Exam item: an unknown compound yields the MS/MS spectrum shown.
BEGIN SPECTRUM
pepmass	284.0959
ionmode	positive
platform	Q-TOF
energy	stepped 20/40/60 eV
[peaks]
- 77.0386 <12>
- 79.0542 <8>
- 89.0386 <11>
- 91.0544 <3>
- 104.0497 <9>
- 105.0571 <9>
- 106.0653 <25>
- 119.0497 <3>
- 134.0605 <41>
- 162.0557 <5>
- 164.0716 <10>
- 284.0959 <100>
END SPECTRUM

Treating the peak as [M+H-CH3OH]+ leaves a neutral of 284.0959 + 31.0189 = 315.1148 Da.
41 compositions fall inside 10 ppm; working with C14H21NO5S (+2.5 ppm; RDBE 5).
Explaining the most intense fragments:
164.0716 C9H10NO2+, loss of C4H8O2S
134.0605 C8H8NO+, loss of C5H10O3S
106.0653 C7H8N+, loss of C6H10O4S
89.0386 C7H5+, loss of C6H13NO4S
77.0386 C6H5+, loss of C7H13NO4S; phenyl
In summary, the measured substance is CCCCS(=O)(=O)NCc1ccc(OC)c(C(=O)OC)c1, of composition C14H21NO5S.
